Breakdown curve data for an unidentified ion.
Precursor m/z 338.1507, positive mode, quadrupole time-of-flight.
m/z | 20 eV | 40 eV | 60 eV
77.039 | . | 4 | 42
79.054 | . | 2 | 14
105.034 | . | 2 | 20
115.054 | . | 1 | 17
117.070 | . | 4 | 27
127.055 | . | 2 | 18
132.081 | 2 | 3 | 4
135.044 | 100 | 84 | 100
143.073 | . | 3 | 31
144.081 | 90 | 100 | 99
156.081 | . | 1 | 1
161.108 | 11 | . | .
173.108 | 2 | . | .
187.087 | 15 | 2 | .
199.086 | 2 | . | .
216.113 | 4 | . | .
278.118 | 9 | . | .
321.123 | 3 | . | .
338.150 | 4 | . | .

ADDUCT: [M+H]+
FRAGMENTS: 187.087 C11H11N2O+, 161.108 C10H13N2+, 144.081 C10H10N+, 143.073 C10H9N+, 135.044 C8H7O2+, 127.055 C10H7+, 115.054 C9H7+, 105.034 C7H5O+
FORMULA: C19H19N3O3
SMILES: O=C(NCCc1c[nH]c2ccccc12)NCc1ccc2c(c1)OCO2
